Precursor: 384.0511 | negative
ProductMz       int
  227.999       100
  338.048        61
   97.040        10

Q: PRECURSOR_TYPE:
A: [M+HCOO]-
Q: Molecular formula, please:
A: C15H15Cl2N3O2
Q: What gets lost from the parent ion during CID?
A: CH2O2 (formic acid from the adduct) to 338.048
Q: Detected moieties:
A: amide, benzene ring, aryl chloride
Q: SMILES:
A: Cc1noc(CCNC(=O)C2CC2c2cccc(Cl)c2Cl)n1
Q: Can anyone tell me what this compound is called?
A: 2-(2,3-dichlorophenyl)-N-[2-(3-methyl-1,2,4-oxadiazol-5-yl)ethyl]cyclopropane-1-carboxamide
Q: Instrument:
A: Bruker timsTOF Pro 2
Q: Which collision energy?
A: 20 eV
Q: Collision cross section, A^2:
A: 194.3
